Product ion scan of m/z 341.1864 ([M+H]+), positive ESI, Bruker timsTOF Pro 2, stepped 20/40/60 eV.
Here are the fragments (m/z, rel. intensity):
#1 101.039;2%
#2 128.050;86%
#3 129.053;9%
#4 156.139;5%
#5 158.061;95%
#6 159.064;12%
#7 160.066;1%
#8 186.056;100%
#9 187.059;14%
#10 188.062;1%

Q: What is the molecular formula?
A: C20H24N2O3
Q: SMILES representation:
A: CCOC1CC2(CCN(C(=O)Cn3ccc4ccccc4c3=O)C2)C1
